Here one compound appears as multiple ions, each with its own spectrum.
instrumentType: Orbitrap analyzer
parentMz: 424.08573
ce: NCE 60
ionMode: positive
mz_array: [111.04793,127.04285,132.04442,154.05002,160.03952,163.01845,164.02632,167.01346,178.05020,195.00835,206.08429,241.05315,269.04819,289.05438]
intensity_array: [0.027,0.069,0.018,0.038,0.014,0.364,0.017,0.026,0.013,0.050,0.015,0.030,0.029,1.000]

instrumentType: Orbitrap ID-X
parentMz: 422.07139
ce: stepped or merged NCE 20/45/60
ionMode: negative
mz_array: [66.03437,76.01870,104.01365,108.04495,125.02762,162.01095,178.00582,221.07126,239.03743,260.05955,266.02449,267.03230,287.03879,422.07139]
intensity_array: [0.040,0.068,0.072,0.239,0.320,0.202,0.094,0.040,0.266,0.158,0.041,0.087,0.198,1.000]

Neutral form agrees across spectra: 423.0785 from 424.08573 as [M+H]+; 423.0787 from 422.07139 as [M-H]-.
FORMULA	C22H15ClFN3O3
FRAGMENTS	from the [M+H]+ precursor, 289.05438 C15H11ClFN2O+
SMILES	N(C(=O)c1ccc(C)[nH]c1=O)c1ccc(Oc2ccnc3cc(Cl)ccc23)c(F)c1
NAME	N-{4-[(7-chloroquinolin-4-yl)oxy]-3-fluorophenyl}-6-methyl-2-oxo-1,2-dihydropyridine-3-carboxamide
